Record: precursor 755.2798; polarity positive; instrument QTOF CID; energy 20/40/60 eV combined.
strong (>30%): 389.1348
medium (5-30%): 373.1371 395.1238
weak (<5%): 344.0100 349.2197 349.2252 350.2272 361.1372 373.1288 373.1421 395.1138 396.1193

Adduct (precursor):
[2M+Na]+
exact_mass_neutral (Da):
366.1440
Molecular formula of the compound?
C18H18N6O3
